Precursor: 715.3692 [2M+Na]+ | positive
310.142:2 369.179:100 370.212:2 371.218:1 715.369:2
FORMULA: C19H26N2O4
FRAGMENTS: 369.179 C19H26N2NaO4+
SMILES: NC(=O)CC1(O)CCCN(C(=O)c2cccc(OC3CCCC3)c2)C1
INSTRUMENT: Bruker timsTOF Pro 2
COLLISION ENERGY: stepped 20/40/60 eV
CCS: 263.6
